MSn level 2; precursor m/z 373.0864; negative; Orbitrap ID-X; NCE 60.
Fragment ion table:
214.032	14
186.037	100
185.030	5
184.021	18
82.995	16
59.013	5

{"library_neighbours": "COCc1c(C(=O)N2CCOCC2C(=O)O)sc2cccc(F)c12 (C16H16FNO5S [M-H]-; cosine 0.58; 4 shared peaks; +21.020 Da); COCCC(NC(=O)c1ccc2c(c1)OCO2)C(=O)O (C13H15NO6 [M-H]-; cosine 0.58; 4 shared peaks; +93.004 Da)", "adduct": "[M-H]-", "formula": "C18H18N2O5S", "groups": "lactam, ketone, alcohol, pyridine, thiophene", "name": "4-hydroxy-1-[2-(2-hydroxyethoxy)ethyl]-2-pyridin-2-yl-3-(thiophene-2-carbonyl)-2H-pyrrol-5-one", "smiles": "c1cccnc1C1C(C(=O)c2cccs2)=C(O)C(=O)N1CCOCCO"}
